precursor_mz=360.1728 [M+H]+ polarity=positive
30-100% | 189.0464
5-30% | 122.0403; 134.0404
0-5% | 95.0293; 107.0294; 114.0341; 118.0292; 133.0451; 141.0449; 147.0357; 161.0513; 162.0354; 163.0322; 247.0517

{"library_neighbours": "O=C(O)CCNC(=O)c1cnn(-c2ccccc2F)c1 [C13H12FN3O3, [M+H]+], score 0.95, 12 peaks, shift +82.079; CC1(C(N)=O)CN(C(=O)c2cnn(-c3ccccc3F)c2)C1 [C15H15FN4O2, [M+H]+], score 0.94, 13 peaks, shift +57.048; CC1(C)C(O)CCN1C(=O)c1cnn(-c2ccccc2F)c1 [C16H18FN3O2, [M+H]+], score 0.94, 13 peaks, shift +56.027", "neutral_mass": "359.1645", "candidate_formulas": "C19H22FN3O3 (+2.8 ppm), C16H26ClF4NO (+4.5 ppm), C10H26ClN7O5 (-8.0 ppm); 64 CHNOPSFCl formulas within 10 ppm", "formula": "C19H22FN3O3", "fragments": "189.0464 C10H6FN2O+", "name": "(cycloheptylcarbamoyl)methyl 1-(2-fluorophenyl)-1H-pyrazole-4-carboxylate", "smiles": "O=C(COC(=O)c1cnn(-c2ccccc2F)c1)NC1CCCCCC1", "instrument": "Bruker timsTOF Pro 2", "collision_energy": "20/40/60 eV combined", "ccs": "195.5"}
